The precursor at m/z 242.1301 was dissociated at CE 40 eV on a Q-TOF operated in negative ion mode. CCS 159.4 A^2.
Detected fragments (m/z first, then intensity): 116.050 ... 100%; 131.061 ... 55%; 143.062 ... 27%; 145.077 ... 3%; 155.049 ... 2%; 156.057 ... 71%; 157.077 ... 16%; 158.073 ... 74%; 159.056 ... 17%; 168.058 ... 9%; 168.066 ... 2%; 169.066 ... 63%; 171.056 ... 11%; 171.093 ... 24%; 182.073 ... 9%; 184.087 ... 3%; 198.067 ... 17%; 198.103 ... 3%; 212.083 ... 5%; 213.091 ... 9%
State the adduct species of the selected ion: [M-H]-
Formula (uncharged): C14H17N3O
Structure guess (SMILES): Cc1ccc2ncnc(NC3(C(C)O)CC3)c2c1
Chemical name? 1-{1-[(6-methylquinazolin-4-yl)amino]cyclopropyl}ethan-1-ol
